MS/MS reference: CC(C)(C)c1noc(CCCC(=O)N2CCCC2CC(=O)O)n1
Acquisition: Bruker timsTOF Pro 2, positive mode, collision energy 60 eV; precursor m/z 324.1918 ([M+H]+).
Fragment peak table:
strong (>30%): 70.0657
medium (5-30%): 94.0644 112.0775 130.0872 198.1129
weak (<5%): 68.0483 87.0448 97.0286 97.0394 98.0588 114.0579 138.0912
